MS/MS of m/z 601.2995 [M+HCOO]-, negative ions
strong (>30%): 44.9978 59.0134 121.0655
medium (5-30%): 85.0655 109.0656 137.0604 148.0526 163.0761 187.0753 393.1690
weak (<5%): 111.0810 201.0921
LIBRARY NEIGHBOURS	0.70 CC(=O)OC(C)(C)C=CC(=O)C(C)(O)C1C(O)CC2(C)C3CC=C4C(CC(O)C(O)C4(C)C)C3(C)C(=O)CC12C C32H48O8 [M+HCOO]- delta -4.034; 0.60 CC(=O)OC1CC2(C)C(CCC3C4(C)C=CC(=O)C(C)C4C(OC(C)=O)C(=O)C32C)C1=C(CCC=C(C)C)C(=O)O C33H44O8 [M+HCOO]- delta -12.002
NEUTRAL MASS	556.3036
FORMULA	C32H44O8
FRAGMENTS	163.0761 C10H11O2-, 148.0526 C9H8O2-, 121.0655 C8H9O-, 59.0134 C2H3O2-, 44.9978 CHO2-
DIAGNOSTIC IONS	59.0134 = acetate or sugar cross-ring ion
CLASS	Cucurbitacins
NP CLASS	Terpenoids / Triterpenoids
SMILES	CC(=O)OC(C)(C)C=CC(=O)C(C)(O)C1C(O)CC2(C)C3CC=C4C(C=C(O)C(=O)C4(C)C)C3(C)C(=O)CC12C
NAME	Cucurbitacin E
REPORTED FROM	Ecballium elaterium, Wilbrandia ebracteata, Iberis amara, Bryonia dioica and 10 more
INSTRUMENT	Orbitrap ID-X
COLLISION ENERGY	60% (normalized)
